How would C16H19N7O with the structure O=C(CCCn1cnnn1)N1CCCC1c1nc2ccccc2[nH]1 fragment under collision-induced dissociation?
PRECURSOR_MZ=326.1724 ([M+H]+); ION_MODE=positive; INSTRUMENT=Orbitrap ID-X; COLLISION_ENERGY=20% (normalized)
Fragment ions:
70.0650:3[C4H8N+] 111.0551:5 119.0602:16[C7H7N2+] 171.0916:42[C11H11N2+] 188.1180:15[C11H14N3+] 255.1602:4 256.1442:79[C15H18N3O+] 280.1556:8 298.1661:100 326.1720:35[C16H20N7O+]
